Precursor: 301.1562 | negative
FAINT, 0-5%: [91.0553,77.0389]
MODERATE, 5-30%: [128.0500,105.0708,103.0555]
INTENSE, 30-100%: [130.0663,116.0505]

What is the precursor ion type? [M-H]-
Exact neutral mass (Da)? 302.1630
Write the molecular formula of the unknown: C17H22N2O3
Please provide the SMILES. CC1(C(=O)O)CCCN(C(=O)N2CCc3ccccc3C2)C1
Instrument: Bruker timsTOF Pro 2
Collision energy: 60 eV
Collision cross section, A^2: 174.8
